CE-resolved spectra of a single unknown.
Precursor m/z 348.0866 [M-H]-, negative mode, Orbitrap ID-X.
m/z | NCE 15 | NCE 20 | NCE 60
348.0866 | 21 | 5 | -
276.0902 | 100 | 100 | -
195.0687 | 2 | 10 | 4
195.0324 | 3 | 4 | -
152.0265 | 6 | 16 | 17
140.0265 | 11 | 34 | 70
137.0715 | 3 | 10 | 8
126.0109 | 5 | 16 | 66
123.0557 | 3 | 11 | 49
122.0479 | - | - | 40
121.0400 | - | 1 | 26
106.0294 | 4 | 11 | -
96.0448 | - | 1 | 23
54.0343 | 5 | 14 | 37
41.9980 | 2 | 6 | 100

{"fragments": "195.0687 C10H12ClN2-, 126.0109 C6H5ClN-, 96.0448 C5H6NO-, 54.0343 C3H4N-, 41.9980 CNO-", "formula": "C15H16ClN5O3", "smiles": "C(=O)(c1cn(CC(=O)O)nn1)N1CCN(c2cccc(Cl)c2)CC1"}
